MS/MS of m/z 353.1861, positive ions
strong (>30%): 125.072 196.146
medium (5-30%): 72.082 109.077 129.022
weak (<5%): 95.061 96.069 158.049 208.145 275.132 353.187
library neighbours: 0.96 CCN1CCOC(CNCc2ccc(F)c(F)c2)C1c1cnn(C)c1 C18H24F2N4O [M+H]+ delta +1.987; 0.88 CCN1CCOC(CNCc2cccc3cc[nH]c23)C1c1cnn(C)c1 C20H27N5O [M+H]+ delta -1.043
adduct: [M+H]+
candidate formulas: C12H26FN6O3P (+0.1 ppm), C16H25ClN6O (+2.8 ppm), C20H29ClO3 (-4.8 ppm), C9H21F5N8O (+8.4 ppm), C10H24N8O6 (-8.7 ppm); 47 CHNOPSFCl formulas within 10 ppm
formula: C16H25ClN6O
precursor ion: C16H26ClN6O+
fragments: 208.145 C11H18N3O+, 196.146 C10H18N3O+, 129.022 C5H6ClN2+, 125.072 C6H9N2O+, 109.077 C6H9N2+, 72.082 C4H10N+
groups: secondary amine, tertiary amine, morpholine, pyrazole, aryl chloride
smiles: CCN1CCOC(CNCc2c(Cl)cnn2C)C1c1cnn(C)c1
instrument: Bruker timsTOF Pro 2
collision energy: 20/40/60 eV combined
ccs: 178.6
